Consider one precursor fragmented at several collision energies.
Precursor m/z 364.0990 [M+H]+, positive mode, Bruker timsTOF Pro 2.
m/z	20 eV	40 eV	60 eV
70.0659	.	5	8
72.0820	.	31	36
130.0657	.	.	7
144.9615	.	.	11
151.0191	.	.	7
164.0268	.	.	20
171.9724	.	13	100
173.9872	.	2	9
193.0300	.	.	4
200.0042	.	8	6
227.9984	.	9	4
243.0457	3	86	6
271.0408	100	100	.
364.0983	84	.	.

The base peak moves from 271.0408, C12H13Cl2N2O+, at the lowest energy to 171.9724, C7H4Cl2N+, at the highest.
Q: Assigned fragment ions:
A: 271.0408 C12H13Cl2N2O+, 243.0457 C11H13Cl2N2+, 171.9724 C7H4Cl2N+, 164.0268 C9H7ClN+, 144.9615 C6H3Cl2+, 72.0820 C4H10N+
Q: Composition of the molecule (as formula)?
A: C18H19Cl2N3O
Q: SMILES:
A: n1ccccc1CCN(C)C1CCN(c2ccc(Cl)cc2Cl)C1=O
